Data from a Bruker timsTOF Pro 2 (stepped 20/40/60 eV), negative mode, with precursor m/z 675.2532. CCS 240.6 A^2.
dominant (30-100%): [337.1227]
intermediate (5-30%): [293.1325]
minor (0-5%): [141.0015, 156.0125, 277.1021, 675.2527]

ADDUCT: [2M-H]-
FORMULA: C16H22N2O4S
PRECURSOR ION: C32H43N4O8S2-
RDBE: 7
SMILES: O=C(O)CC1(CN2CCN(S(=O)(=O)c3ccccc3)CC2)CC1
NAME: 2-(1-{[4-(benzenesulfonyl)piperazin-1-yl]methyl}cyclopropyl)acetic acid
